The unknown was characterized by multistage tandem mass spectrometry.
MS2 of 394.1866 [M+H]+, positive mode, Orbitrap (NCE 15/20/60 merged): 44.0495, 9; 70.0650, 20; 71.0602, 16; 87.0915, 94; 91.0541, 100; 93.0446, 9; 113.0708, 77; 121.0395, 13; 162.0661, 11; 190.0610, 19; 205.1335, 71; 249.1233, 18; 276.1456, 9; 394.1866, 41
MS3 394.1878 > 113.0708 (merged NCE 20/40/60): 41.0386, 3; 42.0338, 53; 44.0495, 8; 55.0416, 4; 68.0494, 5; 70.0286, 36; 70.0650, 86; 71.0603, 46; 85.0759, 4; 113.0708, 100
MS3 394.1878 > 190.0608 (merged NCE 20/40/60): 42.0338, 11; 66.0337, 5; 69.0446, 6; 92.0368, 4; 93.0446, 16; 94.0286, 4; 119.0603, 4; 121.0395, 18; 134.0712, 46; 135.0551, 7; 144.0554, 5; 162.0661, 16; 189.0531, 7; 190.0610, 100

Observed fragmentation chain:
C21H24N5O3+ -(C16H15N3O2)-> C5H9N2O+
C21H24N5O3+ -(C12H16N2O)-> C9H8N3O2+
Which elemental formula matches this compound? C21H23N5O3. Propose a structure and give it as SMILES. Cn1cc(NC(=O)N2CCN(C(=O)Cc3ccccc3)CC2)c(-c2ccco2)n1.
